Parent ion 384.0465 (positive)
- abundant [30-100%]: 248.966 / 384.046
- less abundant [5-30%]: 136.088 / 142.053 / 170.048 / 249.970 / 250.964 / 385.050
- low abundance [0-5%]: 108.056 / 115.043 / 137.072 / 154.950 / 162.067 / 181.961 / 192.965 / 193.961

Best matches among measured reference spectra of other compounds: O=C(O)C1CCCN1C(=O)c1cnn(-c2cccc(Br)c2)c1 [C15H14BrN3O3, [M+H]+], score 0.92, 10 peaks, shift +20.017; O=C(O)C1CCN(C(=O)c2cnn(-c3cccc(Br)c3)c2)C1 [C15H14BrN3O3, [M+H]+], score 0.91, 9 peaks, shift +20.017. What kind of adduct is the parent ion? [M+H]+. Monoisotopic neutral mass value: 383.0382. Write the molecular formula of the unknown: C17H14BrN5O. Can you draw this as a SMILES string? O=C(Nc1cnc(C2CC2)nc1)c1cnn(-c2cccc(Br)c2)c1. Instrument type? Bruker timsTOF Pro 2. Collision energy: 20/40/60 eV combined. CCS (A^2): 194.3.
